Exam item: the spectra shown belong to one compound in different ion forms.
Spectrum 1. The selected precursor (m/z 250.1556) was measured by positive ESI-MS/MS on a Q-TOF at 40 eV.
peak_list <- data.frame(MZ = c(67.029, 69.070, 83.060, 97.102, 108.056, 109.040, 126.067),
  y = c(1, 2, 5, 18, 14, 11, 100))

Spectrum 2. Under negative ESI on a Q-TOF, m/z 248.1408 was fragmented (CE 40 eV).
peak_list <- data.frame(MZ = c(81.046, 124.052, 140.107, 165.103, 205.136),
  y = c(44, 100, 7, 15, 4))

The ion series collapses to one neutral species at 249.1483 from 250.1556 as [M+H]+; 249.1481 from 248.1408 as [M-H]-.
{"formula": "C13H19N3O2", "fragments": "from the [M-H]- precursor, 140.107 C8H14NO-, 124.052 C5H6N3O-, 81.046 C4H5N2-", "name": "N-(6-methyl-2-oxo-1,2-dihydropyrimidin-4-yl)cycloheptanecarboxamide", "smiles": "[nH]1c(C)cc(NC(=O)C2CCCCCC2)nc1=O"}
